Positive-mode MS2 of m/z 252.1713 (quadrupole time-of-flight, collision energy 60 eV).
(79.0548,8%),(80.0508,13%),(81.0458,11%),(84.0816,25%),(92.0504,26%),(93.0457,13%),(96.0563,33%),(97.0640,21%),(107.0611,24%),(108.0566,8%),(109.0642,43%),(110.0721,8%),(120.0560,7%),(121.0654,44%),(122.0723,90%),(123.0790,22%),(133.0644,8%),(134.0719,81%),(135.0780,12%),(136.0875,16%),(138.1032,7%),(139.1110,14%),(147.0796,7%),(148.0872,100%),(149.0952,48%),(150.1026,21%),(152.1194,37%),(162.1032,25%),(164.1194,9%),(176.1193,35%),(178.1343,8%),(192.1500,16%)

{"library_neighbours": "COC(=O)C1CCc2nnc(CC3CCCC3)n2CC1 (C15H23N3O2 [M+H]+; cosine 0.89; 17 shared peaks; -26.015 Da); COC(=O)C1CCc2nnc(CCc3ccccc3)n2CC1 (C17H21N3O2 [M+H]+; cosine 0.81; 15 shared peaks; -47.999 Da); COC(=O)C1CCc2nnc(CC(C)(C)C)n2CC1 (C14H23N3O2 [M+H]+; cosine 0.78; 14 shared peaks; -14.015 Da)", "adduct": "[M+H]+", "candidate_formulas": "C13H21N3O2 (+2.6 ppm), C11H26NO3P (-4.0 ppm), C12H26ClNO2 (-4.7 ppm); 5 CHNOPSFCl formulas within 10 ppm", "formula": "C13H21N3O2", "precursor_ion": "C13H22N3O2+", "name": "methyl 3-(2-methylpropyl)-5H,6H,7H,8H,9H-[1,2,4]triazolo[4,3-a]azepine-7-carboxylate", "smiles": "COC(=O)C1CCc2nnc(CC(C)C)n2CC1"}
